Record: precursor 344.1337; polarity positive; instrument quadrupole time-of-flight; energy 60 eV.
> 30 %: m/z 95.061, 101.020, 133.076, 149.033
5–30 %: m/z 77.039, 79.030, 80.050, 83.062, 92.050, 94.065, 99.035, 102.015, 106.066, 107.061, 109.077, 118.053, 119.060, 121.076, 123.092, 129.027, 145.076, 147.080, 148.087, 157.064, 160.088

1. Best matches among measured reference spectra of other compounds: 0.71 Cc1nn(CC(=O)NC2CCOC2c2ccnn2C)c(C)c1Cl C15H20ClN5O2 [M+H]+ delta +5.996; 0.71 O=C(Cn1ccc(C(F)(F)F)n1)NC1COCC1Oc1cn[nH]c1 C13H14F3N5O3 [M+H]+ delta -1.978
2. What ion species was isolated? [M+H]+
3. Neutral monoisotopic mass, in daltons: 343.1256
4. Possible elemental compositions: C14H16F3N5O2 (+2.4 ppm), C12H21N7OS2 (+4.4 ppm), C17H13N9 (-8.6 ppm), C20H14FN5 (+9.0 ppm); 59 CHNOPSFCl formulas within 10 ppm
5. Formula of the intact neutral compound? C14H16F3N5O2
6. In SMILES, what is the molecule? Cn1nccc1C1OCCC1NC(=O)Cn1ccc(C(F)(F)F)n1
7. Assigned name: N-[(2S,3S)-2-(1-methyl-1H-pyrazol-5-yl)oxolan-3-yl]-2-[3-(trifluoromethyl)-1H-pyrazol-1-yl]acetamide
